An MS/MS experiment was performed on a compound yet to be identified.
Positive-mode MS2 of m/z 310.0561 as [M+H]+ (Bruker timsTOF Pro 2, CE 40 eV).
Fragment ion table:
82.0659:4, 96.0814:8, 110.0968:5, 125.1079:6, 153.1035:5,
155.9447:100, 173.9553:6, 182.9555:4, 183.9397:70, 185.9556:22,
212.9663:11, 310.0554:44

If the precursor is [M+H]+, then M = 310.0561 - 1.0073 = 309.0488 Da.
Elemental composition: C13H16BrN3O, +3.7 ppm, RDBE 7.
Which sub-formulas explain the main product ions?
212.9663 C7H6BrN2O+, loss of C6H11N
185.9556 C6H5BrNO+, loss of C7H12N2
183.9397 C6H3BrNO+, loss of C7H14N2
155.9447 C5H3BrN+, loss of C8H14N2O
125.1079 C7H13N2+, loss of C6H4BrNO
110.0968 C7H12N+, loss of C6H5BrN2O
96.0814 C6H10N+, loss of C7H7BrN2O
Candidate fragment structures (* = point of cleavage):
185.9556 *C(=O)c1ncccc1Br
183.9397 *C(=O)c1ncccc1Br
155.9447 *c1ncccc1Br
125.1079 *N1CC2CN(C)CC2C1
Top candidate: 2-[(3aR,6aS)-5-methyl-octahydropyrrolo[3,4-c]pyrrole-2-carbonyl]-3-bromopyridine, C13H16BrN3O, SMILES CN1CC2CN(C(=O)c3ncccc3Br)CC2C1
